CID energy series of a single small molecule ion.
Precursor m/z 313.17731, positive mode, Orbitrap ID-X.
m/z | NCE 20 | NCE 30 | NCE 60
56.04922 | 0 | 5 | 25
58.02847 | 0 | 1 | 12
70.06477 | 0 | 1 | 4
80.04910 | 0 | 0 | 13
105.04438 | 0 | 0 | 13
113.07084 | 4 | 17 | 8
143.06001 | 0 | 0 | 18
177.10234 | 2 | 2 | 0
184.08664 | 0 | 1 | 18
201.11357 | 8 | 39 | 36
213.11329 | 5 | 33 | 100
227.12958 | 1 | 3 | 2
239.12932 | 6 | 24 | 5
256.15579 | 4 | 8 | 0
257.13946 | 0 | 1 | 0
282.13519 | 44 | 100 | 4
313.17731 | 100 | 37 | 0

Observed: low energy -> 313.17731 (C16H21N6O+) base peak; high energy -> 213.11329 (C12H13N4+) base peak.
{"adduct": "[M+H]+", "fragments": "282.13519 C15H16N5O+, 239.12932 C14H15N4+, 213.11329 C12H13N4+, 201.11357 C11H13N4+, 184.08664 C11H10N3+, 143.06001 C9H7N2+, 113.07084 C5H9N2O+, 105.04438 C6H5N2+", "formula": "C16H20N6O", "name": "1-{1-[5,6-dimethyl-2-(pyridin-4-yl)pyrimidin-4-yl]azetidin-3-yl}-3-methylurea", "smiles": "N1(c2nc(-c3ccncc3)nc(C)c2C)CC(NC(=O)NC)C1"}
